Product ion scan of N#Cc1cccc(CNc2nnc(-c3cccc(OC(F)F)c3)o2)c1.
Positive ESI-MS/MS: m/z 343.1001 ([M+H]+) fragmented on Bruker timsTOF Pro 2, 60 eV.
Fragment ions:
>30%:
89.0387 [C7H5+]	95.0293 [C6H4F+]	116.0499 [C8H6N+]
5-30%:
74.0151	75.0230 [C6H3+]	90.0340	92.0258
<5%:
63.0227 [C5H3+]	103.0547	115.0357 [C6H5F2+]	130.0657	143.0307 [C7H5F2O+]	158.0603
Collision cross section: 186.5
